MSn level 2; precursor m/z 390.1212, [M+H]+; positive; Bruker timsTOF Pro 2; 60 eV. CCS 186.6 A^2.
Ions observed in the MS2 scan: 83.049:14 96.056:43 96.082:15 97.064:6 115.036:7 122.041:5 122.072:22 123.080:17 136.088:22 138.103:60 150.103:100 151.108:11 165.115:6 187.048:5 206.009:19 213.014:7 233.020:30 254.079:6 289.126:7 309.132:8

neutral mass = 389.1133
fragments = 309.132 C15H16F3N4+, 233.020 C8H7F2N2O2S+, 206.009 C7H6F2NO2S+
formula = C15H18F3N5O2S
rdbe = 8
smiles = NS(=O)(=O)c1ccc(NCc2nnc3n2CCCCC3)c(C(F)(F)F)c1
